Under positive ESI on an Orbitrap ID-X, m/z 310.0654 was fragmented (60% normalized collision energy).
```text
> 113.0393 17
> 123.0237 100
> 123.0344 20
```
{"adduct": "[M+H]+", "neutral_mass": "309.0583", "formula": "C13H12FN3O3S", "rdbe": "9", "smiles": "CSc1nnc(C)c(=O)n1COC(=O)c1cccc(F)c1"}
